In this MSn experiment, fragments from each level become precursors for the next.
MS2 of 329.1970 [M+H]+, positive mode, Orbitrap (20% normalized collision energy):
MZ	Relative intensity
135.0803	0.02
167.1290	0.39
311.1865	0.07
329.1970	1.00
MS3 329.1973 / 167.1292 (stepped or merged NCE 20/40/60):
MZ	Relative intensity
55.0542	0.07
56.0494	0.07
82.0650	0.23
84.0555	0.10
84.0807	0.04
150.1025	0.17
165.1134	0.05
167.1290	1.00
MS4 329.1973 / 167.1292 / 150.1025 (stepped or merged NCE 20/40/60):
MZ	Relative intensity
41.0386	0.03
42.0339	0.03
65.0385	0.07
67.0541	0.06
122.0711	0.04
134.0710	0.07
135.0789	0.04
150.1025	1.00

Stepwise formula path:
C18H25N4O2+, minus C10H10O2 gives C8H15N4+, minus H3N gives C8H12N3+
FORMULA	C18H24N4O2
SMILES	C1CC(c2nncn2C)CCN1C(=O)Cc1ccc(OCC)cc1
NAME	2-(4-ETHOXYPHENYL)-1-[4-(4-METHYL-4H-1,2,4-TRIAZOL-3-YL)PIPERIDIN-1-YL]ETHAN-1-ONE
